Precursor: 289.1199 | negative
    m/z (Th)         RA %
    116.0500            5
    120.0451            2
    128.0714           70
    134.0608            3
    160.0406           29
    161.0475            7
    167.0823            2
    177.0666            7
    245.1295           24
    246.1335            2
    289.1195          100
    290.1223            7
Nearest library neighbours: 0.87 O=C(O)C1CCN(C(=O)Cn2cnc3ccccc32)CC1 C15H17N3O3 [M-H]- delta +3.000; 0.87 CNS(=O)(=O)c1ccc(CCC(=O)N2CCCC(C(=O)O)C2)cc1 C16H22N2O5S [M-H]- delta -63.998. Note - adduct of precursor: [M-H]-. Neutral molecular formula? C15H18N2O4. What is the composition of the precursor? C15H17N2O4-. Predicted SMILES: O=C(NCC(=O)N1CCC(C(=O)O)CC1)c1ccccc1. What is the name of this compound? 1-[2-(phenylformamido)acetyl]piperidine-4-carboxylic acid. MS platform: Bruker timsTOF Pro 2. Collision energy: stepped 20/40/60 eV. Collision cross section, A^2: 167.3.
